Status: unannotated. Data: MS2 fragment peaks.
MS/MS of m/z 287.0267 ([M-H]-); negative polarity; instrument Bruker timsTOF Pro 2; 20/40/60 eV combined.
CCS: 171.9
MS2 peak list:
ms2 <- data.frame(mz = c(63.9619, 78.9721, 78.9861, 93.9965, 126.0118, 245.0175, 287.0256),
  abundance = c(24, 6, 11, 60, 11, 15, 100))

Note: [M-H]- assumed; M = 287.0267 + 1.0073 = 288.0340 Da.
formula_candidates=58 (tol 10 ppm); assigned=C11H13ClN2O3S; error=+1.5 ppm; rdbe=6
MS2 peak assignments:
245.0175 C9H10ClN2O2S-, loss of C2H2O
126.0118 C6H5ClN-, loss of C5H7NO3S
93.9965 CH4NO2S-, loss of C10H8ClNO
78.9861 CH3O2S-, loss of C10H9ClN2O
63.9619 O2S-, loss of C11H12ClN2O
Substructure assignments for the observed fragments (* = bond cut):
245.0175 *C(CN(*)c1ccccc1Cl)NS(C)(=O)=O
126.0118 *N(*)c1ccccc1Cl
93.9965 *NS(C)(=O)=O
78.9861 *S(C)(=O)=O
Output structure CS(=O)(=O)NC1CC(=O)N(c2ccccc2Cl)C1, formula C11H13ClN2O3S.
